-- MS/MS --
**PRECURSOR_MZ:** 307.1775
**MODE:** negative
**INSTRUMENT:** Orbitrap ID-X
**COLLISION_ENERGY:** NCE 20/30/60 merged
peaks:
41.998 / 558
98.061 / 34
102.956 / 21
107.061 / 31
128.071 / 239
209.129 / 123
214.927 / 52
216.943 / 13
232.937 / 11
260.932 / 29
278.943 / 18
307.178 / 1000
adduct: [M-H]-
candidate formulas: C15H24N4O3 (-0.2 ppm), C13H26F2N4S (+0.5 ppm), C14H28O7 (+4.1 ppm); 7 CHNOPSFCl formulas within 5 ppm
formula: C15H24N4O3
rdbe: 6
smiles: CCNC(=O)N1CCCCC1c1nnc(C2CCOCC2)o1
